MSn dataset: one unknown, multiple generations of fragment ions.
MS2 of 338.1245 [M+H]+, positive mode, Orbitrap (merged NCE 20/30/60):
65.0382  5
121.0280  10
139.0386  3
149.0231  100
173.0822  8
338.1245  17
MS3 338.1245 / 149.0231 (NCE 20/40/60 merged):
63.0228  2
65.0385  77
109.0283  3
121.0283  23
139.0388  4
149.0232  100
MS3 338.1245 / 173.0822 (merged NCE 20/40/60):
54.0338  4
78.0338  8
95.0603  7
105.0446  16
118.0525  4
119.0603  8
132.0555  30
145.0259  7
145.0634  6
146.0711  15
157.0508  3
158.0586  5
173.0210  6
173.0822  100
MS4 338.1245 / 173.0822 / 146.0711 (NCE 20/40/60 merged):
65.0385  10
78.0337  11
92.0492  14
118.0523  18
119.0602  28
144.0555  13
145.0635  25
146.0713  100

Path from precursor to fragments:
C17H16N5O3+, minus C9H11N5 gives C8H5O3+
C17H16N5O3+, minus C8H7NO3 gives C9H9N4+, minus CHN gives C8H8N3+
- From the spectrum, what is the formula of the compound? C17H15N5O3
- Best-matching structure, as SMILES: C(=O)(NCc1nccnc1-c1cnn(C)c1)c1ccc2c(c1)OCO2
